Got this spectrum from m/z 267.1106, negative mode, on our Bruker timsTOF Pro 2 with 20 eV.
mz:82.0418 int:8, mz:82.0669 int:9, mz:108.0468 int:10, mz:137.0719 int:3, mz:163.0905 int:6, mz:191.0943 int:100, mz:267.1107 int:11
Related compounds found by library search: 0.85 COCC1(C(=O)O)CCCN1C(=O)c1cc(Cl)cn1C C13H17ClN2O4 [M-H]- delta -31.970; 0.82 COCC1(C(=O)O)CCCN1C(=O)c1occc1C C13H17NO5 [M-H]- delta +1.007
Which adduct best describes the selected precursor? [M-H]-
Monoisotopic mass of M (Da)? 268.1172
Which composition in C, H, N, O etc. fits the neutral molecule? C11H16N4O4
Best-matching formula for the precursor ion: C11H15N4O4-
Which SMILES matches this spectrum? COCC1(C(=O)O)CCCN1C(=O)c1cnnn1C
Compound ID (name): 2-(methoxymethyl)-1-(1-methyl-1H-1,2,3-triazole-5-carbonyl)pyrrolidine-2-carboxylic acid
